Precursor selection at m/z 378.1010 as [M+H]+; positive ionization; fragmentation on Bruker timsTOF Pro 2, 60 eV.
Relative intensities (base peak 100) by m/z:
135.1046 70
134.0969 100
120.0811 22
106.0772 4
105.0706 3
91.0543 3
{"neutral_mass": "377.0933", "precursor_ion": "C18H20NO6S+", "fragments": "135.1046 C9H13N+; 134.0969 C9H12N+; 120.0811 C8H10N+; 106.0772 C8H10+; 91.0543 C7H7+", "formula": "C18H19NO6S", "rdbe": "10", "groups": "carboxylic acid; aniline nitrogen; sulfonamide; benzene ring", "smiles": "Cc1cc(C)cc(N(C)S(=O)(=O)c2cc3c(c(C(=O)O)c2)OCCO3)c1"}
